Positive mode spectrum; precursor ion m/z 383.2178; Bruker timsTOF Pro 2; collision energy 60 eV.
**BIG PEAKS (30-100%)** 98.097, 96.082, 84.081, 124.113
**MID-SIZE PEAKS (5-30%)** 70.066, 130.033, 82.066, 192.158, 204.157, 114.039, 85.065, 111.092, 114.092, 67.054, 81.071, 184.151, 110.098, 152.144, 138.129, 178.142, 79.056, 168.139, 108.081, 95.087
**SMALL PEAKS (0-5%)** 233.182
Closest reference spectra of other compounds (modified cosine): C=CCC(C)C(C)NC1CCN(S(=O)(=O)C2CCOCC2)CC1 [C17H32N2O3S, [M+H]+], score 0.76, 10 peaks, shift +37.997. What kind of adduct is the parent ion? [M+H]+. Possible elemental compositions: C17H32F2N2O3S (+0.9 ppm), C14H32Cl2N8 (-5.7 ppm), C17H27FN6O3 (-6.1 ppm); 53 CHNOPSFCl formulas within 10 ppm. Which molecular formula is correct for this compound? C17H32F2N2O3S. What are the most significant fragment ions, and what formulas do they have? 98.097 C6H12N+; 96.082 C6H10N+; 84.081 C5H10N+. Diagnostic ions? 84.081 = tetrahydropyridinium (piperidine type). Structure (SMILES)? CCC(F)(F)C(C)(C)CNC1CCN(S(=O)(=O)C2CCOCC2)CC1.
